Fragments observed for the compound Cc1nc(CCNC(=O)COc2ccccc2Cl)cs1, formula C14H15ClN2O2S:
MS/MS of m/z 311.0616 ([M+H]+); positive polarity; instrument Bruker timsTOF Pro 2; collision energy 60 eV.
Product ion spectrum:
# abundant
77.0397, 84.0038, 85.0115, 111.0003, 113.0247, 126.0381
# less abundant
74.0157, 75.0238, 100.0220, 114.0376, 124.0226, 125.0301, 139.0070, 141.0110
# low abundance
81.0575, 141.0489
